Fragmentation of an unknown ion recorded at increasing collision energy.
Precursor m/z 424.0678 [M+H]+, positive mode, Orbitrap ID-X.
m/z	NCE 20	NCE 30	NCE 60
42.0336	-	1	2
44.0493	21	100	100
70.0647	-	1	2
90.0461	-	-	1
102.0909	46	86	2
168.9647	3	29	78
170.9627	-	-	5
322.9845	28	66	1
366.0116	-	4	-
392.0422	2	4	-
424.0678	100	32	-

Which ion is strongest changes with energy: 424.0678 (C18H23BrN3O2S+) at the low end, 44.0493 (C2H6N+) at the high end.
Fragments: 322.9845 C13H12BrN2OS+; 168.9647 C7H6Br+; 102.0909 C5H12NO+; 44.0493 C2H6N+
Formula: C18H22BrN3O2S
Smiles: O(C)CCCN1CCc2[nH]c(SCc3cccc(Br)c3)nc(=O)c2C1
